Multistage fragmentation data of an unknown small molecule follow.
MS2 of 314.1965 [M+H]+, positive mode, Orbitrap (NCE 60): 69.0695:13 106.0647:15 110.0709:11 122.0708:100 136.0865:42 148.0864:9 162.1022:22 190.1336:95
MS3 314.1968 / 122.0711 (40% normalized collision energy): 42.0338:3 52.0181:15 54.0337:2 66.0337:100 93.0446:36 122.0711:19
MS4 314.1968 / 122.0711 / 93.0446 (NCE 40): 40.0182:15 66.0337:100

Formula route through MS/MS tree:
C17H24N5O+, minus C11H16N2O gives C6H8N3+, minus CH3N gives C5H5N2+
FORMULA: C17H23N5O
SMILES: Cc1cc(N2CCC(COc3ncnc(C)c3C)CC2)ncn1
